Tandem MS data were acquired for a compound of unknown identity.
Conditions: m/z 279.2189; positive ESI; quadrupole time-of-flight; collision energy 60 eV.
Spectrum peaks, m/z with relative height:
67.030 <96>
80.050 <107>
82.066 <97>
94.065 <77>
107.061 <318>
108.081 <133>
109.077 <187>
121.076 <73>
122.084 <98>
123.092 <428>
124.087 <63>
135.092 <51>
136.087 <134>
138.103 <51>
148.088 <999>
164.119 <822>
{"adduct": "[M+H]+", "formula": "C15H26N4O", "smiles": "c1c(C)nc(N(C)CCN2CCOC(C)(C)C2)nc1C"}
